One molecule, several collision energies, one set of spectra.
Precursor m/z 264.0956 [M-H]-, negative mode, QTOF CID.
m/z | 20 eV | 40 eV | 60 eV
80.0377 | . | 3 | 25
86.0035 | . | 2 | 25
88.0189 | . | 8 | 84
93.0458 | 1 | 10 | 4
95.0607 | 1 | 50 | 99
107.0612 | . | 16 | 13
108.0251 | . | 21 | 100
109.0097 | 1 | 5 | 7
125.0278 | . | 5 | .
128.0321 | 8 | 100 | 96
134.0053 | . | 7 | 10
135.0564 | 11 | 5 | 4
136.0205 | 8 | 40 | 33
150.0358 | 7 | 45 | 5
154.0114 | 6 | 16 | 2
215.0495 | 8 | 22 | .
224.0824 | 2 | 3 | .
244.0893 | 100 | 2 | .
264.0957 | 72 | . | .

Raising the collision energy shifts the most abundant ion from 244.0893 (C13H11FN3O-) to 108.0251 (C6H3FN-).
From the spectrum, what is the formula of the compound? C13H13F2N3O
What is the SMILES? CCc1nccn1CC(=O)Nc1cc(F)ccc1F
